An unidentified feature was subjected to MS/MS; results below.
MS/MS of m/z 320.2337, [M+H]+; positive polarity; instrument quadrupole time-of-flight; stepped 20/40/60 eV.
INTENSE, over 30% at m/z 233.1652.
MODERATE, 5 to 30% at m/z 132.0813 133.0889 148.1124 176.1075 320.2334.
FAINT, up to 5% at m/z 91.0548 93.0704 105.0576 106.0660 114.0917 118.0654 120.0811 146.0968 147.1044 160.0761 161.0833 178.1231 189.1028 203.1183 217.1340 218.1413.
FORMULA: C18H29N3O2
SMILES: CCc1nc(C(C)C)ccc1C(=O)N(C)CCN1CCOCC1
NAME: 2-ethyl-N-methyl-N-[2-(morpholin-4-yl)ethyl]-6-(propan-2-yl)pyridine-3-carboxamide
